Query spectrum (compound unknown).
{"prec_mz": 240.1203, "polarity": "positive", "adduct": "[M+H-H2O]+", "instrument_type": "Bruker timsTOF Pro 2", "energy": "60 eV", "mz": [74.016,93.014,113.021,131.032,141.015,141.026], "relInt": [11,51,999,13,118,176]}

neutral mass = 257.1227
precursor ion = C13H16F2NO+
fragments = 141.015 C7H3F2O+, 113.021 C6H3F2+
formula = C13H17F2NO2
rdbe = 5
groups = amide; alcohol; benzene ring; aryl fluoride
smiles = CC(C)C(C)(O)CNC(=O)c1ccc(F)c(F)c1
